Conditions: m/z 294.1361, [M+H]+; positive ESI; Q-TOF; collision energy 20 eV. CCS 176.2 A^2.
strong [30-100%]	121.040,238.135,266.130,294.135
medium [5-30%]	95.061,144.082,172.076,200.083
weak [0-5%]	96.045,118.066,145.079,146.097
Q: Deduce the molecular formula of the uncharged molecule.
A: C16H15N5O
Q: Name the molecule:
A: 2-(5-methyl-1-phenyl-1H-1,2,3-triazol-4-yl)-N-(pyridin-4-yl)acetamide
Q: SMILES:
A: c1cc(NC(=O)Cc2nnn(-c3ccccc3)c2C)ccn1
